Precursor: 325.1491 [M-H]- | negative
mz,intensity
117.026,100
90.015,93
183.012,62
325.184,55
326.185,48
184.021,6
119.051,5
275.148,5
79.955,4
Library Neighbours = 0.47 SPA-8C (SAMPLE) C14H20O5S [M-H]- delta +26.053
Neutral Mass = 326.1554
Formula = C15H20F2N4O2
Fragments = 119.051 C8H7O-, 117.026 C4H3F2N2-
Smiles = CCN(CC)C(CNC(=O)c1ccnn1C(F)F)c1ccco1
Instrument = Bruker timsTOF Pro 2
Collision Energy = 20/40/60 eV combined
Ccs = 195.6
